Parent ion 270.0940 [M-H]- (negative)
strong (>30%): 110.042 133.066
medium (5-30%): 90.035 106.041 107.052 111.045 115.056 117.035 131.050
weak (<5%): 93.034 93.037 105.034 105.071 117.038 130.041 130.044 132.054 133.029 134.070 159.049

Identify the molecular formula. C16H14FNO2. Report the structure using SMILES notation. O=C(Nc1ccc(F)cc1)C1CCOc2ccccc21. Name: N-(4-fluorophenyl)-3,4-dihydro-2H-1-benzopyran-4-carboxamide. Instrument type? Bruker timsTOF Pro 2. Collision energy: 60 eV. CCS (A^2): 162.9.
